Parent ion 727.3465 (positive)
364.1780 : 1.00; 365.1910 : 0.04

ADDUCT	[2M+H]+
FORMULA	C20H21N5O2
INSTRUMENT	Bruker timsTOF Pro 2
COLLISION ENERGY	40 eV
CCS	262.6
